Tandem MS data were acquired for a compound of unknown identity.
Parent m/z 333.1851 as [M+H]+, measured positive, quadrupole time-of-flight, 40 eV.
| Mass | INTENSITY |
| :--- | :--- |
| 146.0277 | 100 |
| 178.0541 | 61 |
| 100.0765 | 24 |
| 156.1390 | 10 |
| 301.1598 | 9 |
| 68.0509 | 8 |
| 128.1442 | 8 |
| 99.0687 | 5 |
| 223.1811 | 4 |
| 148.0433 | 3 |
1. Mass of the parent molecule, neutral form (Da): 332.1770
2. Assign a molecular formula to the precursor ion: C15H29N2O4S+
3. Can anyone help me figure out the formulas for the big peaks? 301.1598 C14H25N2O3S+, 178.0541 C6H12NO3S+, 156.1390 C9H18NO+, 146.0277 C5H8NO2S+, 128.1442 C8H18N+, 100.0765 C5H10NO+, 99.0687 C5H9NO+, 68.0509 C4H6N+
4. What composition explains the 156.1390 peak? C9H18NO+
5. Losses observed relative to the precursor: CH4O (methanol) to 301.1598
6. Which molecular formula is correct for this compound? C15H28N2O4S
7. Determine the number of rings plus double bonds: 3
8. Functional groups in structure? amide; methoxy; sulfonamide; piperidine; pyrrolidine
9. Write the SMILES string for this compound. CCCC1CCCCN1C(=O)C1CC(OC)CN1S(C)(=O)=O
